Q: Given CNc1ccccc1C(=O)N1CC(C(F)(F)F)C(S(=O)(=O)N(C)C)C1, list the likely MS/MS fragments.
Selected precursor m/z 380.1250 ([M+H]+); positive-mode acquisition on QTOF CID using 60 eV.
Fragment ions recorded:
strong (>30%): 134.0606 [C8H8NO+] 116.0498 [C8H6N+] 106.0654 [C7H8N+] 91.0543 [C7H7+] 79.0542 [C6H7+] 77.0386 [C6H5+]
medium (5-30%): 132.0448 [C8H6NO+] 89.0385 [C7H5+]
weak (<5%): 107.0497 [C7H7O+] 105.0335 [C7H5O+] 104.0497 [C7H6N+]
